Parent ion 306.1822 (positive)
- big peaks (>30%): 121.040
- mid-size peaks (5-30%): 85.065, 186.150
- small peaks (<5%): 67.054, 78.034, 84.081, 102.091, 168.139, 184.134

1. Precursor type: [M+H]+
2. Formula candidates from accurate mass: C16H23N3O3 (+3.2 ppm), C14H20FN7 (-4.9 ppm), C10H24N7O2P (+6.6 ppm), C13H24F5NO (-9.4 ppm); 17 CHNOPSFCl formulas within 10 ppm
3. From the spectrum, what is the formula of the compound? C16H23N3O3
4. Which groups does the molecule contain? urea, pyridine
5. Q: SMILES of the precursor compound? O=C(Nc1cccnc1)N(CC1CCCO1)CC1CCCO1
6. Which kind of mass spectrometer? Bruker timsTOF Pro 2
7. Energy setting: 40 eV
8. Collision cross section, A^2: 175.9
